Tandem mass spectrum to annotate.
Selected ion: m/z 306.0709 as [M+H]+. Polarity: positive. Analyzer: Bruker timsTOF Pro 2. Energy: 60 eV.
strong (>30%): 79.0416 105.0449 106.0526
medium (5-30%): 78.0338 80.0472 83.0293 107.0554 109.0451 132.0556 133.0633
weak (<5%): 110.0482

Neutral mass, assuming [M+H]+: 306.0709 - 1.0073 = 305.0636 Da.
Of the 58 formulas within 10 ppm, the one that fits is C14H12FN3O2S (+0.6 ppm, RDBE 10).
Fragment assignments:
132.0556 C7H6N3+, loss of C7H7FO2S
109.0451 C7H6F+, loss of C7H7N3O2S; fluorobenzyl
These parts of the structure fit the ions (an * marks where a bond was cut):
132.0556 *Nc1ccc2[nH]ncc2c1
109.0451 *Cc1ccccc1F
Taken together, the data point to O=S(=O)(Cc1ccccc1F)Nc1ccc2[nH]ncc2c1 (C14H12FN3O2S).
